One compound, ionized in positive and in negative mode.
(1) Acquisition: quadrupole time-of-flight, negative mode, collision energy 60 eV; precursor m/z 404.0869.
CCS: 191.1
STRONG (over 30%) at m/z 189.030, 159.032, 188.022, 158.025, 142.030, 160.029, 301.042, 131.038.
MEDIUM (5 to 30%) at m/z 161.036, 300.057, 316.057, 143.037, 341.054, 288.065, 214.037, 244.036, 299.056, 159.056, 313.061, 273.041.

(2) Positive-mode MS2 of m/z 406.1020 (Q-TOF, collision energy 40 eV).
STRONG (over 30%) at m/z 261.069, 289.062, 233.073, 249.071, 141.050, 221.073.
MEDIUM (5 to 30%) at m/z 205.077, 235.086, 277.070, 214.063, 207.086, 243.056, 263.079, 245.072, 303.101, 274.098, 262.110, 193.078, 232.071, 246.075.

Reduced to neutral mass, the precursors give 405.0942 from 404.0869 as [M-H]-, 405.0947 from 406.1020 as [M+H]+.
{"formula": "C19H14F3N3O4", "fragments": "from the [M+H]+ precursor, 274.098 C17H12N3O+, 262.110 C17H14N2O+, 232.071 C11H10N3O3+, 141.050 C8H7F2+", "smiles": "CN(Cc1cccc(C(F)(F)F)c1)C(=O)c1cc(=O)[nH]c2ccc([N+](=O)[O-])cc12"}
